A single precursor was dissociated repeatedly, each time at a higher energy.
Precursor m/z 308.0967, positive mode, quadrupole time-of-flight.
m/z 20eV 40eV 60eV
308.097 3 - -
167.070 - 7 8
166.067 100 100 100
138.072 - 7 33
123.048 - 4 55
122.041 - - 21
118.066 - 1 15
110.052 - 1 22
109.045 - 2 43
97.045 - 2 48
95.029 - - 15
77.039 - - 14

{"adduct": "[M+H]+", "fragments": "166.067 C9H9FNO+, 138.072 C8H9FN+, 123.048 C7H6FN+, 122.041 C7H5FN+, 118.066 C8H8N+, 109.045 C7H6F+, 97.045 C6H6F+, 95.029 C6H4F+", "formula": "C15H15ClFN3O", "name": "N-[(4-chloropyridin-2-yl)methyl]-4-(dimethylamino)-2-fluorobenzamide", "smiles": "CN(C)c1ccc(C(=O)NCc2cc(Cl)ccn2)c(F)c1"}
